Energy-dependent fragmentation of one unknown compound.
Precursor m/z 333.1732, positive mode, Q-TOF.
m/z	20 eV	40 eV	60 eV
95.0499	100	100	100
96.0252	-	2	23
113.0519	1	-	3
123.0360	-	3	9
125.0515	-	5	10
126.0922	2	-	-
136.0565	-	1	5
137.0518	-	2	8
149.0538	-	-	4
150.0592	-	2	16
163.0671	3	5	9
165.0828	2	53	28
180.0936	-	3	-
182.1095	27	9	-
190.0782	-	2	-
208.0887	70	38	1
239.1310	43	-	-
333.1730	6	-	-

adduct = [M+H]+
fragments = 239.1310 C11H16FN4O+, 208.0887 C10H11FN3O+, 182.1095 C9H13FN3+, 165.0828 C9H10FN2+, 150.0592 C8H7FN2+, 125.0515 C6H6FN2+, 96.0252 C5H3FN+
formula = C17H21FN4O2
smiles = Cc1ccc(CN(C)C(=O)NC2CCN(c3ncccc3F)C2)o1
name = 1-[1-(3-fluoropyridin-2-yl)pyrrolidin-3-yl]-3-methyl-3-[(5-methylfuran-2-yl)methyl]urea
